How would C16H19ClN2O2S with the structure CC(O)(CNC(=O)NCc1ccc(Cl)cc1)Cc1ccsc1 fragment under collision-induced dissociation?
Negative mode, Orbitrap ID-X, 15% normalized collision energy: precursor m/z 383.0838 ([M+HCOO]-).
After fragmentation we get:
{"mass": [44.9977, 196.0428, 239.0583, 337.0773, 383.0830],
 "I": [66, 3, 9, 100, 22]}
